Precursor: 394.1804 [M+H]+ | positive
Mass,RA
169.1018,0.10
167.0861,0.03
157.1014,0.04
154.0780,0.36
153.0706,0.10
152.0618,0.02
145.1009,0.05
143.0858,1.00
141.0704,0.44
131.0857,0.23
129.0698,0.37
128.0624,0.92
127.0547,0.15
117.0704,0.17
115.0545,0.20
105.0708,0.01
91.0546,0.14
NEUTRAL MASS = 393.1722
FORMULA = C19H27N3O4S
FRAGMENTS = 154.0780 C12H10+, 143.0858 C11H11+, 141.0704 C11H9+, 129.0698 C10H9+, 128.0624 C10H8+
SMILES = C1COCCC12Cc1ccccc1C2NC(=O)C1CCN(S(N)(=O)=O)CC1
INSTRUMENT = Bruker timsTOF Pro 2
COLLISION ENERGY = 60 eV
CCS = 185.1
